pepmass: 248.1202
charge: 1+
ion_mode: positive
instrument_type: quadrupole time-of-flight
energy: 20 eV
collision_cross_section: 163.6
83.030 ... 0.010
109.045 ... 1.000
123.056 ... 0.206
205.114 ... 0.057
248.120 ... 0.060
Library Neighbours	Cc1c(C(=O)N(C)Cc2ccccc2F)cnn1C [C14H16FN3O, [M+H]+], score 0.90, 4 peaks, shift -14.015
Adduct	[M+H]+
Candidate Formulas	C13H14FN3O (+3.4 ppm), C12H19ClFNO (-4.0 ppm), C8H14F5N3 (+8.6 ppm); 11 CHNOPSFCl formulas within 10 ppm
Formula	C13H14FN3O
Groups	amide; benzene ring; imidazole; aryl fluoride
Smiles	CCn1cnc(C(=O)NCc2ccc(F)cc2)c1
